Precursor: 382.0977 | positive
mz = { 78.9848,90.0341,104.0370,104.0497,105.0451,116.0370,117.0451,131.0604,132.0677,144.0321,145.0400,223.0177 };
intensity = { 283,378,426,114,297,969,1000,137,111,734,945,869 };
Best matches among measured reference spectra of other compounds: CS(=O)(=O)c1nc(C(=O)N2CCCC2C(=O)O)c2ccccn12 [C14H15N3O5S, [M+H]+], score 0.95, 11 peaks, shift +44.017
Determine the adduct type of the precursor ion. [M+H]+
Anyone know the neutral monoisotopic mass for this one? 381.0896
What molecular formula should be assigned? C18H15N5O3S
Product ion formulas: 145.0400 C8H5N2O+, 117.0451 C7H5N2+, 116.0370 C7H4N2+
Candidate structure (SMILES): CS(=O)(=O)c1nc(C(=O)Nc2cccc(-c3cn[nH]c3)c2)c2ccccn12
Instrument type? Bruker timsTOF Pro 2
CE: 60 eV
CCS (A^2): 207.5
